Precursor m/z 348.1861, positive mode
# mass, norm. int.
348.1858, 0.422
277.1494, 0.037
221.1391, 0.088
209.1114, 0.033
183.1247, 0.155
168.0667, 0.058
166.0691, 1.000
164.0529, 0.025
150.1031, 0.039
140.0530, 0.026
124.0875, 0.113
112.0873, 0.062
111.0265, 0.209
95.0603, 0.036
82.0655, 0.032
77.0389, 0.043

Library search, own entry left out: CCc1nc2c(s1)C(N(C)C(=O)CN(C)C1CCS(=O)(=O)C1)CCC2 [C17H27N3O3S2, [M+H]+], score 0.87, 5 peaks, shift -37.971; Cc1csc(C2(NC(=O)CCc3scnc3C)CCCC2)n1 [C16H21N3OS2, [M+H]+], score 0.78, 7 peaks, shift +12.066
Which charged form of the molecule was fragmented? [M+H]+
Formula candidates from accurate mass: C17H25N5OS (+2.4 ppm), C11H27F2N5O3S (-4.2 ppm), C12H25F4N5S (+6.2 ppm), C21H27ClFN (-8.0 ppm), C13H27F2NO7 (+9.4 ppm); 34 CHNOPSFCl formulas within 10 ppm
Give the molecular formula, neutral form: C17H25N5OS
Q: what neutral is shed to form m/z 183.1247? C9H11NS
Structural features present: amide, tertiary amine, pyrazole, thiazole
Putative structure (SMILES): C1CCC(N(C)CC(=O)Nc2c(C)n[nH]c2C)c2sc(CC)nc21
Proposed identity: N-(3,5-dimethyl-1H-pyrazol-4-yl)-2-[(2-ethyl-4,5,6,7-tetrahydro-1,3-benzothiazol-7-yl)(methyl)amino]acetamide
Instrument: Bruker timsTOF Pro 2
Energy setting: stepped 20/40/60 eV
CCS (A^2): 187.1
